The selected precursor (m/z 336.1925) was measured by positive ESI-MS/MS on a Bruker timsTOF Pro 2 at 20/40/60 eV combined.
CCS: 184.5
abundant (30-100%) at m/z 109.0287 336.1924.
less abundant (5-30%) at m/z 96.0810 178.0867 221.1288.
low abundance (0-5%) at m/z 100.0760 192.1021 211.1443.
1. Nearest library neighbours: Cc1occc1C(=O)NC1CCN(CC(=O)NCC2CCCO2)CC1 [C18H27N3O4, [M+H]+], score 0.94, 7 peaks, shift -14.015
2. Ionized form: [M+H]+
3. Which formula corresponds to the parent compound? C17H25N3O4
4. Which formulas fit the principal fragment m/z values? 221.1288 C12H17N2O2+; 178.0867 C10H12NO2+; 109.0287 C6H5O2+; 100.0760 C5H10NO+; 96.0810 C6H10N+
5. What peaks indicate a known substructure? 100.0760 = methylene-morpholinium
6. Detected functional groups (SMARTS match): amide; tertiary amine; piperidine; morpholine; furan
7. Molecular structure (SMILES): Cc1occc1C(=O)NC1CCN(CC(=O)N2CCOCC2)CC1
